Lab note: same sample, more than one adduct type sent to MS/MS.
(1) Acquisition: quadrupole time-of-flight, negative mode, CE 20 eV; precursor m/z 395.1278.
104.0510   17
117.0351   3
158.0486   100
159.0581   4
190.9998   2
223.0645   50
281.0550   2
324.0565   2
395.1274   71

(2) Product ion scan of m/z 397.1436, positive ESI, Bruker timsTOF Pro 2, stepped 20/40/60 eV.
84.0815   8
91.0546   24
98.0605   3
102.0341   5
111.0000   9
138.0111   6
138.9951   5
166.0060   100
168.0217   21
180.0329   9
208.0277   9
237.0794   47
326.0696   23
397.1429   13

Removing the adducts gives 396.1351 from 395.1278 as [M-H]-; 396.1363 from 397.1436 as [M+H]+.
{"formula": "C21H21ClN4O2", "fragments": "from the [M-H]- precursor, 223.0645 C11H12ClN2O-, 104.0510 C7H6N-", "smiles": "O=C(c1ccc(Cl)cc1NCc1noc(Cc2ccccc2)n1)N1CCCC1", "name": "N-[(5-benzyl-1,2,4-oxadiazol-3-yl)methyl]-5-chloro-2-(pyrrolidine-1-carbonyl)aniline"}
